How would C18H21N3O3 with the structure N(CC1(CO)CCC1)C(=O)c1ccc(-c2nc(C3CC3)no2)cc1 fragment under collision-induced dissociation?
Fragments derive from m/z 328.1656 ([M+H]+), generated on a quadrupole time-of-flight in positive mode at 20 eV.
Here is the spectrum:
dominant (over 30%): 213.067 [C12H9N2O2+] | intermediate (5 to 30%): 230.094 [C12H12N3O2+]; 310.156 [C18H20N3O2+] | minor (up to 5%): 328.166 [C18H22N3O3+]
Collision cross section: 189.8
